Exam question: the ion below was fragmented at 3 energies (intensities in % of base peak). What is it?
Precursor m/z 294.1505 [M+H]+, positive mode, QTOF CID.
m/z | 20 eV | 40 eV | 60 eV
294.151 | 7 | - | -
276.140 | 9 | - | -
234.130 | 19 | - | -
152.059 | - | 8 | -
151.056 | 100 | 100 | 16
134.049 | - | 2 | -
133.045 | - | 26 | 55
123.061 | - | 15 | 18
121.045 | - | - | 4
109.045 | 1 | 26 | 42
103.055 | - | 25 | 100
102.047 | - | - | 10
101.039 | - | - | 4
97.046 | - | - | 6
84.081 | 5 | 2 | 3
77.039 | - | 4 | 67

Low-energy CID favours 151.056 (C9H8FO+), whereas high-energy CID favours 103.055 (C8H7+).
Fragments	234.130 C14H17FNO+; 151.056 C9H8FO+; 133.045 C9H6F+; 123.061 C8H8F+; 109.045 C7H6F+; 103.055 C8H7+
Formula	C16H20FNO3
Smiles	CCc1ccc(F)cc1C(=O)N1CCCCC1CC(=O)O
